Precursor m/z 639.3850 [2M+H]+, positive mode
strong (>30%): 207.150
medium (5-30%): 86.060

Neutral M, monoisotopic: 319.1896. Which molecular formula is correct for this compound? C17H25N3O3. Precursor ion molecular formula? C34H51N6O6+. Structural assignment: O=C(C1CC(O)CN1)N1CCN(CCOc2ccccc2)CC1. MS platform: Bruker timsTOF Pro 2. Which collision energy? 60 eV. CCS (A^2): 248.6.
